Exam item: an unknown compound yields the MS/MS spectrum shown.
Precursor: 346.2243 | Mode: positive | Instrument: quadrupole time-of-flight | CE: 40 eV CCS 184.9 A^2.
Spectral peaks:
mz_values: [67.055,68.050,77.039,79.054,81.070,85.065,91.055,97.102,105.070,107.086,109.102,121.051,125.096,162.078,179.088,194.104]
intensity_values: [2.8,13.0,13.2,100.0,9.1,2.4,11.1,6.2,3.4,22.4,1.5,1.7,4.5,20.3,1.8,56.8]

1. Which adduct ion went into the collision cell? [M+H]+
2. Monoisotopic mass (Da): 345.2165
3. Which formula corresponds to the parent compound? C18H27N5O2
4. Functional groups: methoxy; aniline nitrogen; pyrimidine
5. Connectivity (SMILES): CCOC1CC(N(C)c2cc(COC)nc3ncnn23)C12CCCC2
